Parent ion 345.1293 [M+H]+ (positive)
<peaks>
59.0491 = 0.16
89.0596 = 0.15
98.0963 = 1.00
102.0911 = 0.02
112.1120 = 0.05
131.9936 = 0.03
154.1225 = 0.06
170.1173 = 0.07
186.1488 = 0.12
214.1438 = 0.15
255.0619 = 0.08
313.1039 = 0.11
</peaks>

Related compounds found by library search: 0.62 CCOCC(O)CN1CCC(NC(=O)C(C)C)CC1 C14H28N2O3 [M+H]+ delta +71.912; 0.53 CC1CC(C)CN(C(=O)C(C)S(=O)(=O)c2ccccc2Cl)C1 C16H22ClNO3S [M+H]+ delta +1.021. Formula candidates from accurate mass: C12H22F2N2O5S (+0.8 ppm), C20H18F2O3 (-1.1 ppm), C10H17ClN10O2 (-1.2 ppm), C17H25ClO3S (+2.1 ppm), C15H24N2O3S2 (-2.4 ppm); 38 CHNOPSFCl formulas within 5 ppm. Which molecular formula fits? C15H24N2O3S2. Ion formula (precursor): C15H25N2O3S2+. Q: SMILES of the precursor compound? COCC(OC)C(=O)N1CCC(CSc2nc(C)cs2)CC1. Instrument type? Orbitrap ID-X. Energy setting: NCE 30%.
